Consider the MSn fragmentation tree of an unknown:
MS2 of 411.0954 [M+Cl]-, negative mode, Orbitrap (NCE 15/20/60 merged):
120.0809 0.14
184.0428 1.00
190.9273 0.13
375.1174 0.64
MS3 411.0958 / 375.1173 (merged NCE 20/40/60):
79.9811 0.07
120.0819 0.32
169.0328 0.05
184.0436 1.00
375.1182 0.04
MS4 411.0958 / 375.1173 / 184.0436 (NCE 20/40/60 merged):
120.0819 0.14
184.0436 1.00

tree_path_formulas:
C19H21ClFN2O3S-, minus ClH gives C19H20FN2O3S-, minus C11H10FNO gives C8H10NO2S-
1. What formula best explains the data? C19H21FN2O3S
2. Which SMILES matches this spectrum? Cc1ccc(S(=O)(=O)NCC2CC(=O)N(c3ccc(F)cc3)C2)cc1C
